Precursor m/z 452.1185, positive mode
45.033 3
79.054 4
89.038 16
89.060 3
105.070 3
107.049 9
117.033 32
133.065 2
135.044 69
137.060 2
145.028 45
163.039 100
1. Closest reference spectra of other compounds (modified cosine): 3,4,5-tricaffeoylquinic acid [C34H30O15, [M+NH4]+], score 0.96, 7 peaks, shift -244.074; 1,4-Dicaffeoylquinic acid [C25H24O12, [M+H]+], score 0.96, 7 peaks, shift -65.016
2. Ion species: [M+NH4]+
3. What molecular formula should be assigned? C20H18O11
4. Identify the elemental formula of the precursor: C20H22NO11+
5. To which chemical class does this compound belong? Cinnamic acids and derivatives / Hydroxycinnamic acids and derivatives
6. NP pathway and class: Shikimates and Phenylpropanoids / Phenylpropanoids (C6-C3) / Cinnamic acids and derivatives
7. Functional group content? carboxylic acid, ester, phenol, alcohol, benzene ring
8. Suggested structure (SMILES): O=C(C=Cc1ccc(O)c(O)c1)OC(C(=O)O)C(O)(Cc1ccc(O)c(O)c1)C(=O)O
9. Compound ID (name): Fukinolic acid
10. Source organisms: Actaea racemosa, Petasites japonicus and 5 more
11. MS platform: Orbitrap ID-X
12. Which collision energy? NCE 60
